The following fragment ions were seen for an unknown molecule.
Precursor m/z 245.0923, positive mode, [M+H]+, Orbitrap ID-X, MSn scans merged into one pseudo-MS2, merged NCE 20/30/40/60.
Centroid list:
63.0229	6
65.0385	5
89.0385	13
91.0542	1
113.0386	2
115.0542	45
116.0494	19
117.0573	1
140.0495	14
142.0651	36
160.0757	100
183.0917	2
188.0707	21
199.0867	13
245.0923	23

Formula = C13H12N2O3
Smiles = Cc1cc(C(=O)NCC(=O)O)nc2ccccc12
